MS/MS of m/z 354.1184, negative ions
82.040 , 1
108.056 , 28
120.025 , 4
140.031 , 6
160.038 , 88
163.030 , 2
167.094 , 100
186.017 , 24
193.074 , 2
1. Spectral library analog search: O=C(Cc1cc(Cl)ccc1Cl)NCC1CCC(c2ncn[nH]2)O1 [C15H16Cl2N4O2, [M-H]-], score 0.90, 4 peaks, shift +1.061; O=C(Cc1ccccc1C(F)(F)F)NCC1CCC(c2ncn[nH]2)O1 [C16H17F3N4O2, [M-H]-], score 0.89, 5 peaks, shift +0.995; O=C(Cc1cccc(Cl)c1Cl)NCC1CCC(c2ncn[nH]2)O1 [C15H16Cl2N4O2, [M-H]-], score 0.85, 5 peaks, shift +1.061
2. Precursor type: [M-H]-
3. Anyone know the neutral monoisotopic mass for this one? 355.1256
4. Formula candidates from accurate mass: C15H16F3N5O2 (+0.2 ppm), C12H26ClN5OS2 (-3.0 ppm), C12H23ClFN5O2S (+3.3 ppm), C11H22ClF4N3O3 (-8.2 ppm), C11H23Cl2N7O2 (-9.4 ppm); 71 CHNOPSFCl formulas within 10 ppm
5. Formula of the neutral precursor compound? C15H16F3N5O2
6. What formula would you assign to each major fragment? 167.094 C7H11N4O-; 160.038 C7H5F3N-; 108.056 C5H6N3-
7. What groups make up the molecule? amide, pyridine, trifluoromethyl
8. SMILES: O=C(Cc1cnccc1C(F)(F)F)NCC1CCC(c2ncn[nH]2)O1
9. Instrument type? Bruker timsTOF Pro 2
10. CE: 40 eV
11. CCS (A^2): 255.7
